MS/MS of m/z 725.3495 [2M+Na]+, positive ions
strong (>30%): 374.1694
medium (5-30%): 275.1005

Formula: C17H25N3O5
Smiles: O=C(CCN1C(=O)CCC1=O)N1CCCC(O)(C(=O)N2CCCC2)C1
Instrument: Bruker timsTOF Pro 2
Collision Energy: stepped 20/40/60 eV
Ccs: 249.7
